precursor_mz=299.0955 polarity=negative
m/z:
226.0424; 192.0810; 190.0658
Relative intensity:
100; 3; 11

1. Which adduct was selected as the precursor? [M-H]-
2. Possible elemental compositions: C16H17N2O2P (0.0 ppm), C17H17ClN2O (-0.5 ppm), C13H18FN2O3P (-3.8 ppm); 18 CHNOPSFCl formulas within 5 ppm
3. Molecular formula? C17H17ClN2O
4. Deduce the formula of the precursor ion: C17H16ClN2O-
5. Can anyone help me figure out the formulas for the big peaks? 226.0424 C14H9ClN-; 190.0658 C14H8N-
6. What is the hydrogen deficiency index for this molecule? 10
7. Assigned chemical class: Benzoxazines
8. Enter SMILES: CCN=C1Nc2ccc(Cl)cc2C(C)(c2ccccc2)O1
9. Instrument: Orbitrap ID-X
10. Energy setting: NCE 60
